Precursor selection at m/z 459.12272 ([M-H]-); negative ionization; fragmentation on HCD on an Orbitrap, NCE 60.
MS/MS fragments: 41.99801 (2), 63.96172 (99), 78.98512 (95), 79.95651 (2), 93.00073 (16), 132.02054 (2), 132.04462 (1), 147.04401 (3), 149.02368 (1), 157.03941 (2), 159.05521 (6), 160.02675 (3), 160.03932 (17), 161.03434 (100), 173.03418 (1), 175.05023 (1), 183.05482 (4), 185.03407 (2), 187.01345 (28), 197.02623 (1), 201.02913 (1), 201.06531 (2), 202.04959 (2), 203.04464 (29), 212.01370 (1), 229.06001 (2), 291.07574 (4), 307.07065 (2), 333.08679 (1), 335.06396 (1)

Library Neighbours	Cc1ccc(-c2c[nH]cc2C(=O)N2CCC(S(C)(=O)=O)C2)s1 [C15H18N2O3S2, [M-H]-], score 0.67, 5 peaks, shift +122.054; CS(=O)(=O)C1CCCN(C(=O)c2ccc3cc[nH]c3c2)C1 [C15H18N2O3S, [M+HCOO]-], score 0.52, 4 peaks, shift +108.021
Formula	C22H24N2O7S
Smiles	CCOc1cc(C(CS(C)(=O)=O)N2C(=O)c3cccc(NC(C)=O)c3C2=O)ccc1OC
Name	Apremilast
